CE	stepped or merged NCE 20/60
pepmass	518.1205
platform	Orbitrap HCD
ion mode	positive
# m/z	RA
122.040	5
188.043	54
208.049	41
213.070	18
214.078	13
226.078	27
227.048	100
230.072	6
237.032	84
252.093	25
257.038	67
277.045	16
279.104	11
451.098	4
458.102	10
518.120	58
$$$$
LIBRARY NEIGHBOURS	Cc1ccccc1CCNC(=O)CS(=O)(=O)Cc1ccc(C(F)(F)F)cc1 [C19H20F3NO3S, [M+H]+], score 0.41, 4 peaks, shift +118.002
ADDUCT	[M+H]+
FORMULA	C25H14F7N5
PRECURSOR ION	C25H15F7N5+
FRAGMENTS	458.102 C25H12F4N5+, 226.078 C13H9FN3+, 214.078 C12H9FN3+
CLASS	Organoheterocyclic compounds > Diazines > Pyridazines and derivatives
GROUPS	benzene ring; pyridine; imidazole; trifluoromethyl; aryl fluoride
SMILES	Fc1ccccc1-c1nc2ccn(Cc3ccc(-c4ccc(C(F)(F)F)cc4C(F)(F)F)nn3)cc-2n1
NAME	Tegobuvir
